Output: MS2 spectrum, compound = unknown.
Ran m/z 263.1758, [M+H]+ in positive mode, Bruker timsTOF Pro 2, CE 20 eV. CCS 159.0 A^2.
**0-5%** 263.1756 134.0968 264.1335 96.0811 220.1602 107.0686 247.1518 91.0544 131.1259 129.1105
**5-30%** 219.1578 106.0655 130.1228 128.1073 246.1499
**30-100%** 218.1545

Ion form [M+H]+; neutral M computed as 263.1758 - 1.0073 = 262.1685.
Note: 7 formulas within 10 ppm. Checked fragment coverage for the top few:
C8H22N8S -1.1 ppm, 6%
C15H22N2O2 +1.5 ppm, 84%
C12H23FN2O3 -2.9 ppm, 16%
C10H23ClN6 +4.8 ppm, 1%
C8H19FN8O +7.4 ppm, 14%
Consensus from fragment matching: C15H22N2O2 (+1.5 ppm error, RDBE 6).
So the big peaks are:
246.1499 C15H20NO2+, loss of ammonia (H3N)
218.1545 C14H20NO+, loss of formamide (or NH3 + CO) (CH3NO)
134.0968 C9H12N+, loss of C6H11NO2
130.1228 C7H16NO+, loss of C8H7NO
128.1073 C7H14NO+, loss of C8H9NO
106.0655 C7H8N+, loss of C8H15NO2
Interpreted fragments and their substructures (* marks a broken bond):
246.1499 *C(C(=O)N1CCCC(COC)C1)c1ccccc1
218.1545 *CC1CCCN(C(=O)C(*)c2ccccc2)C1
130.1228 *N1CCCC(COC)C1
128.1073 *N1CCCC(COC)C1
Spectrum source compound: COCC1CCCN(C(=O)C(N)c2ccccc2)C1, C15H22N2O2.
A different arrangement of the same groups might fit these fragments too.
